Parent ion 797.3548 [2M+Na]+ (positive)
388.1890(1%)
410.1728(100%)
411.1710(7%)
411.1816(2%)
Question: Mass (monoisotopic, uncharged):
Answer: 387.1826
Question: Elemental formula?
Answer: C20H26ClN5O
Question: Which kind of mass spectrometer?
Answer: Bruker timsTOF Pro 2
Question: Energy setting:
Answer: stepped 20/40/60 eV
Question: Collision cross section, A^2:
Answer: 283.5
